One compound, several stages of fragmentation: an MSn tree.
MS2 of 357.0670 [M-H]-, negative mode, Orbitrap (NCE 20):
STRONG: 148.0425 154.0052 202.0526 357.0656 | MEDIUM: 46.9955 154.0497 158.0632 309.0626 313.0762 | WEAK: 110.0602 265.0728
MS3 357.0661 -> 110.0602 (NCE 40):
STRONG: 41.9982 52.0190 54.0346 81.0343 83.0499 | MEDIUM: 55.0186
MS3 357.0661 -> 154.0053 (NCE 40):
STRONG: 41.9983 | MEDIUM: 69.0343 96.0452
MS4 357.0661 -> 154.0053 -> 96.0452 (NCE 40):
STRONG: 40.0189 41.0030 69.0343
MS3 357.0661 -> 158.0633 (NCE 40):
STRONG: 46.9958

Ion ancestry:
C15H18ClN2O4S- -(C9H10ClNO3S)-> C6H8NO-
C15H18ClN2O4S- -(C8H6ClNO3)-> C7H12NOS-
1. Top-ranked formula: C15H19ClN2O4S
2. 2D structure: CSCCC(NC(=O)CCNC(=O)c1ccc(Cl)cc1)C(=O)O
